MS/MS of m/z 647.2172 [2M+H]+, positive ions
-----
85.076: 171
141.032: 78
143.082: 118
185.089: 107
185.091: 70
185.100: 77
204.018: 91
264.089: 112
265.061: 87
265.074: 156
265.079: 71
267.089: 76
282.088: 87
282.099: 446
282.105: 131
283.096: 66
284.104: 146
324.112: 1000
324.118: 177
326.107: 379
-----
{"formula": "C15H18ClN3O3", "fragments": "265.074 C13H14ClN2O2+, 143.082 C6H11N2O2+, 85.076 C4H9N2+", "rdbe": "8", "smiles": "CC(=O)NCCNC(=O)C1CC(=O)N(c2cccc(Cl)c2)C1", "instrument": "Bruker timsTOF Pro 2", "collision_energy": "40 eV", "ccs": "234.8"}
